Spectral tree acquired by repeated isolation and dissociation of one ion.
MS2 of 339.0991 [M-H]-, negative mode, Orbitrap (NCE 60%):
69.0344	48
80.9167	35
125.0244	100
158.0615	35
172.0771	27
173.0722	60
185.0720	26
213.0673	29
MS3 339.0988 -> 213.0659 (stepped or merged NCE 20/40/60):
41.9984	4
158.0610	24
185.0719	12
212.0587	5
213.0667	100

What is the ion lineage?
C18H15N2O5- -(C6H6O3)-> C12H9N2O2-
Formula: C18H16N2O5
What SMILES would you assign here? c12cc(NC(=O)COc3coc(C)cc3=O)ccc1c(C)cc(=O)[nH]2
